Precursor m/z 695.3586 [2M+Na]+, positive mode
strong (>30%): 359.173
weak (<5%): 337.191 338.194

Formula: C21H24N2O2
Precursor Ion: C42H48N4NaO4+
Instrument: Bruker timsTOF Pro 2
Collision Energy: 40 eV
Ccs: 258.7
